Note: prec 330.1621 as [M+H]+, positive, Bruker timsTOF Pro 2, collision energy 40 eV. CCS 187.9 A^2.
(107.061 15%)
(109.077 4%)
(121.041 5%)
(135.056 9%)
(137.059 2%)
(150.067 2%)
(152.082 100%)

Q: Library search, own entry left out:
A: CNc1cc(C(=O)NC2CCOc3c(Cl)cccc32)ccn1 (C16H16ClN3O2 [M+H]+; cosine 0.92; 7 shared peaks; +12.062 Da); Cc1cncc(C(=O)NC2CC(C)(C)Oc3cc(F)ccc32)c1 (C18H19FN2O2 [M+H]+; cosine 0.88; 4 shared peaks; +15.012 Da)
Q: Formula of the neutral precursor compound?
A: C18H20FN3O2
Q: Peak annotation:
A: 107.061 C6H7N2+
Q: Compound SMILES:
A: c1cc(C2(NC(=O)c3ccc(NC)nc3)CCOCC2)ccc1F
